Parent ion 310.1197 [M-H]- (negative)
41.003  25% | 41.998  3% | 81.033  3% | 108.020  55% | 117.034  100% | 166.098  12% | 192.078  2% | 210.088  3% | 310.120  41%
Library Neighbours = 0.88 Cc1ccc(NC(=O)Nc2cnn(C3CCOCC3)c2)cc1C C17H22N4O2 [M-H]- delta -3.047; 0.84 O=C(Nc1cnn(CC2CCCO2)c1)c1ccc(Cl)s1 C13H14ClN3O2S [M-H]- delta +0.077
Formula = C17H17N3O3
Diagnostic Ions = 41.998 = cyanate
Groups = amide, benzene ring, furan, pyrazole
Smiles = c1c(NC(=O)c2cc3ccccc3o2)cnn1C1CCOCC1
Instrument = Orbitrap ID-X, MSn scans merged into one pseudo-MS2
Collision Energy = merged NCE 20/30/40/60
